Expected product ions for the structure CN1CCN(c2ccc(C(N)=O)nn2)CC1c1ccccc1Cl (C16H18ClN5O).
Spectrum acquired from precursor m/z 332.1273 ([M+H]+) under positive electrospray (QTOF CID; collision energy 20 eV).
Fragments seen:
strong (>30%): 165.078 332.128 [C16H19ClN5O+]
medium (5-30%): 275.070 [C13H12ClN4O+] 301.085 [C15H14ClN4O+]
weak (<5%): 194.074 [C11H13ClN+]
CCS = 177.3
